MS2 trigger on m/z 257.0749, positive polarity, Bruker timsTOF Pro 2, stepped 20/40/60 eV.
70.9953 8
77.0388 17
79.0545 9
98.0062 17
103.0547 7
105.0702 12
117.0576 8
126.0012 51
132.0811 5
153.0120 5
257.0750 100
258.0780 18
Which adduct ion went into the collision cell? [M+H]+. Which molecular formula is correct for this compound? C14H12N2OS. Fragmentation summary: 105.0702 C8H9+; 79.0545 C6H7+; 77.0388 C6H5+. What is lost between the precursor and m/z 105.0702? C6H4N2OS. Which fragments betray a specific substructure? 77.0388 = phenyl. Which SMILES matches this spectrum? Cc1ccc(C)c(Oc2ncnc3ccsc23)c1.
